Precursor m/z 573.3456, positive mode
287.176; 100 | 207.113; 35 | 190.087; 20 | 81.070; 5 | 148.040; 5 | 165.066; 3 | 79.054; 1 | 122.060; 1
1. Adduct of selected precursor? [2M+H]+
2. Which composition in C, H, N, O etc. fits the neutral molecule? C17H22N2O2
3. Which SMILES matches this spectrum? CCCNC(=O)c1cccc(C(=O)NC2CC=CCC2)c1
4. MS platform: Bruker timsTOF Pro 2
5. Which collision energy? 20/40/60 eV combined
6. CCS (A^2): 248.9
